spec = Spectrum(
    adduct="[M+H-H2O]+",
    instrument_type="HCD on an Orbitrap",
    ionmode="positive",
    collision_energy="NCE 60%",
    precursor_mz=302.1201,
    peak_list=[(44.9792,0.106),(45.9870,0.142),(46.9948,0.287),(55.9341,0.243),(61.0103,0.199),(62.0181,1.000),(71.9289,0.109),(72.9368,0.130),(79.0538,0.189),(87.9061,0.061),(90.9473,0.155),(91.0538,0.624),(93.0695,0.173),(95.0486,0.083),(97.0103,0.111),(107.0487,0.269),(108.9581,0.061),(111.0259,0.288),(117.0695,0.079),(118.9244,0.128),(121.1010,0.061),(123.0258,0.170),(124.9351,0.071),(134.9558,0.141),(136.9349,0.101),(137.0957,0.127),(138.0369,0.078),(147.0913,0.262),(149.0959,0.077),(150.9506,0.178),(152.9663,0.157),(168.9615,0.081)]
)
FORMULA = C17H21NO3S
FRAGMENTS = 111.0259 C6H7S+; 107.0487 C7H7O+; 91.0538 C7H7+
SMILES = CC(C)c1ccc(OCC(=O)NCC(O)c2cccs2)cc1
